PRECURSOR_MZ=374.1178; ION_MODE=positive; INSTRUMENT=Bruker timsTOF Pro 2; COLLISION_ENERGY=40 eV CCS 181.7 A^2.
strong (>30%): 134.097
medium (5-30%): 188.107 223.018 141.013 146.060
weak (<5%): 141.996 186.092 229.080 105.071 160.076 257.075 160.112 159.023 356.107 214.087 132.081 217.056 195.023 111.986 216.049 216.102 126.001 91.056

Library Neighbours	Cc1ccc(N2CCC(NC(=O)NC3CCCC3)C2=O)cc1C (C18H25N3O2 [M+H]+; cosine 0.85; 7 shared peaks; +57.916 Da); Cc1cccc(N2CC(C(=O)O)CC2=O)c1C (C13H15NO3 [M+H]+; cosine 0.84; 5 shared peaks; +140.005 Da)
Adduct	[M+H]+
Neutral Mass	373.1096
Candidate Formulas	C18H19N3O4S (+2.4 ppm), C20H20ClNO4 (+6.5 ppm), C17H18F3NO5 (-8.5 ppm), C8H20F4N5O5P (-8.8 ppm), C21H13F2N5 (-9.1 ppm); 111 CHNOPSFCl formulas within 10 ppm
Formula	C18H19N3O4S
Groups	carboxylic acid; amide; lactam; benzene ring; thiazole
Smiles	Cc1cccc(N2CC(C(=O)NCc3nc(C(=O)O)cs3)CC2=O)c1C
